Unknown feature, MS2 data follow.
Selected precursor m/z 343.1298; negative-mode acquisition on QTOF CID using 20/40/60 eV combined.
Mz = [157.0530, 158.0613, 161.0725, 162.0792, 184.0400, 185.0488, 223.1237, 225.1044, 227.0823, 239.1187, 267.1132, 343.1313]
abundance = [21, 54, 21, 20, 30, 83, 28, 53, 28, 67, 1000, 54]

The [M-H]- assignment implies a neutral mass of 343.1298 + 1.0073 = 344.1371 Da.
The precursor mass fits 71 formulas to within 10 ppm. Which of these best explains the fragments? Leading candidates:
C18H20N2O5 -0.4 ppm, 100%
C9H22FN6O5P -0.7 ppm, 100%
C19H16N6O -4.3 ppm, 100%
C11H18ClFN10 -5.1 ppm, 100%
Coverage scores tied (C18H20N2O5, C19H16N6O); formula set to C18H20N2O5 (-0.4 ppm, RDBE 10).
Candidate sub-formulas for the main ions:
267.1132 C16H15N2O2-, loss of C2H4O3
239.1187 C15H15N2O-, loss of C3H4O4
225.1044 C14H13N2O-, loss of C4H6O4
185.0488 C11H7NO2-, loss of C7H12NO3
184.0400 C11H6NO2-, loss of C7H13NO3
158.0613 C10H8NO-, loss of C8H11NO4
All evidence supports C18H20N2O5 with the connectivity COCC1(C(=O)O)CCCN1C(=O)c1nc(C)oc1-c1ccccc1.
